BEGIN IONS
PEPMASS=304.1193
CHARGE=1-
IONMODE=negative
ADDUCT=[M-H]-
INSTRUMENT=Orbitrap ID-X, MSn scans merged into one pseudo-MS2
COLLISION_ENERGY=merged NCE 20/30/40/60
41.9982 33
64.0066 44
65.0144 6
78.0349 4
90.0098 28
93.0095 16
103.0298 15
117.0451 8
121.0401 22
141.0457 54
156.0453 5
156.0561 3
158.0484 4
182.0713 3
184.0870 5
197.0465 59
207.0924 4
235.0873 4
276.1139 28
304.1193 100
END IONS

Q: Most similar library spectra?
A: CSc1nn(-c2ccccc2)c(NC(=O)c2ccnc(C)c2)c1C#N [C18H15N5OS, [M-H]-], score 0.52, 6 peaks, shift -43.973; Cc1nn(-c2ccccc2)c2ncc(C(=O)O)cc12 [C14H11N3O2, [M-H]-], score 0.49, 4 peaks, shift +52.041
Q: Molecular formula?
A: C17H15N5O
Q: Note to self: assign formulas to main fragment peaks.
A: 197.0465 C10H5N4O-, 141.0457 C9H5N2-, 121.0401 C6H5N2O-, 103.0298 C6H3N2-, 41.9982 CNO-
Q: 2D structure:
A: n1(-c2ccccc2)cc(C)c(C=NNC(=O)c2ccncc2)n1
